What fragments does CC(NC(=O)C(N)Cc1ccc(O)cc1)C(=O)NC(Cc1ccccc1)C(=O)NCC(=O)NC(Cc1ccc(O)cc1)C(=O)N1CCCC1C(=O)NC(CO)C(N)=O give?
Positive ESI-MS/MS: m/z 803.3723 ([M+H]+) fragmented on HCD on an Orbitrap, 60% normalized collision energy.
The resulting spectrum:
<70.065, 63> (C4H8N+), <91.054, 22> (C7H7+), <103.054, 5> (C8H7+), <119.049, 10> (C8H7O+), <120.081, 52> (C8H10N+),
<136.076, 100> (C8H10NO+), <146.060, 5> (C9H8NO+), <157.097, 6> (C7H13N2O2+), <162.091, 22> (C10H12NO+), <191.118, 8> (C11H15N2O+),
<193.097, 5> (C10H13N2O2+), <254.118, 9>
